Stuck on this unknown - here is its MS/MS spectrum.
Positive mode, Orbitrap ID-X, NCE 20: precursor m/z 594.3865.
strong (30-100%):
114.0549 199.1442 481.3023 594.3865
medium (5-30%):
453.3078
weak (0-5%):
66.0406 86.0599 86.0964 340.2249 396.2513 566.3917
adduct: [M+H]+
formula: C30H51N5O7
rdbe: 8
smiles: CCC(C)C1NC(=O)C2CCCN2C(=O)C(CC(C)C)OC(=O)CCNC(=O)C(C)N(C)C(=O)C(C(C)C)N(C)C1=O
name: Destruxin B
